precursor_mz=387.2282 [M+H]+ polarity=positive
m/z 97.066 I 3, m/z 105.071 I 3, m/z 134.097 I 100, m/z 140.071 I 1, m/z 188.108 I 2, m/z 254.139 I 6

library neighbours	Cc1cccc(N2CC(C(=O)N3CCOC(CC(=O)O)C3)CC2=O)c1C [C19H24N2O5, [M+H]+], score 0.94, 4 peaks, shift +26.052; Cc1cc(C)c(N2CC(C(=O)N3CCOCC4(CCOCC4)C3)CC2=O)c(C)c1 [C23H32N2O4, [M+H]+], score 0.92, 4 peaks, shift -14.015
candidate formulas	C22H30N2O4 (+0.9 ppm), C14H34N4O6S (+2.6 ppm), C16H32F2N2O6 (-5.0 ppm); 58 CHNOPSFCl formulas within 10 ppm
formula	C22H30N2O4
precursor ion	C22H31N2O4+
smiles	Cc1cccc(N2CC(C(=O)N3CC(C)OC4(CCOC4C)C3)CC2=O)c1C
instrument	Bruker timsTOF Pro 2
collision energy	40 eV
ccs	200.6
